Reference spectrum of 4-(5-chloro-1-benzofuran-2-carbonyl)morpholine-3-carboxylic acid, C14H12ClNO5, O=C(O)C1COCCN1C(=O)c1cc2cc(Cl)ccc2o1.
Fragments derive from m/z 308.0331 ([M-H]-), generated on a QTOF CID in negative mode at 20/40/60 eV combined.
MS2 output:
strong (>30%): 150.996
medium (5-30%): 194.985 264.043
weak (<5%): 115.019 308.033
CCS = 172.7
